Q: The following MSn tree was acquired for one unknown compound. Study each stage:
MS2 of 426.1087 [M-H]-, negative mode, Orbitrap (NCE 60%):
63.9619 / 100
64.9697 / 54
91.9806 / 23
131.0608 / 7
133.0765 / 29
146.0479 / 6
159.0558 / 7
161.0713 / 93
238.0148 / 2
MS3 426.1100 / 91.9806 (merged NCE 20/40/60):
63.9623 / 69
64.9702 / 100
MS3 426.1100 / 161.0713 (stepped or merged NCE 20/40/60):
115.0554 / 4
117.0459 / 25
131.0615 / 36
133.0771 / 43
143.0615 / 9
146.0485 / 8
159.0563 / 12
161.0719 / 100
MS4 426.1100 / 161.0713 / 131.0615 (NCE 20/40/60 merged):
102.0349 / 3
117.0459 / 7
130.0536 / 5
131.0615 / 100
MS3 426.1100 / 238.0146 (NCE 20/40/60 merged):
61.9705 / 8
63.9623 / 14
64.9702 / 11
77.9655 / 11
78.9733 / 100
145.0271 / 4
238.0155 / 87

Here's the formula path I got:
C19H19F3N3O3S-, minus C18H17F3N2O gives CH2NO2S-
C19H19F3N3O3S-, minus C10H10F3NO2S gives C9H9N2O-, minus CH2O gives C8H7N2-
- MolecularFormula: C19H20F3N3O3S
- Best-matching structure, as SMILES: Cc1nn(CCNS(=O)(=O)Cc2ccc(C(F)(F)F)cc2)c(C)c1-c1ccco1
